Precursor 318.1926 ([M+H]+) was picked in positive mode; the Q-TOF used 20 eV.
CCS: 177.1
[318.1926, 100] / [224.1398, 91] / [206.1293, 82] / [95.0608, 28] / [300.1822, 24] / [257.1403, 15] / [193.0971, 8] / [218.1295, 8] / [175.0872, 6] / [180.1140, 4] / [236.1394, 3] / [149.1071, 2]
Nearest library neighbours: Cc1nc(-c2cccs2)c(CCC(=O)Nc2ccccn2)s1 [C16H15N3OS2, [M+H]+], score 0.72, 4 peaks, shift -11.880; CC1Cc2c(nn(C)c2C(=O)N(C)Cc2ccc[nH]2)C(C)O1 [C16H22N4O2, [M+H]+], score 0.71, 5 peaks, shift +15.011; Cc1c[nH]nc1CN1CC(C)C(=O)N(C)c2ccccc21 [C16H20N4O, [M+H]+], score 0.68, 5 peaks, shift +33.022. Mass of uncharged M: 317.1852. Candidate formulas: C16H23N5O2 (+0.5 ppm), C13H27ClF3N3 (+2.4 ppm), C14H28N3O3P (-4.7 ppm), C14H22F3N5 (+8.2 ppm); 14 CHNOPSFCl formulas within 10 ppm. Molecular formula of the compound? C16H23N5O2. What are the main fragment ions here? 300.1822 C16H22N5O+; 257.1403 C14H17N4O+; 224.1398 C11H18N3O2+; 218.1295 C12H16N3O+; 206.1293 C11H16N3O+; 193.0971 C10H13N2O2+; 175.0872 C10H11N2O+; 95.0608 C5H7N2+. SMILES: Cc1n[nH]cc1CN(C)C(=O)c1c2c(nn1C)C(C)OC(C)C2.
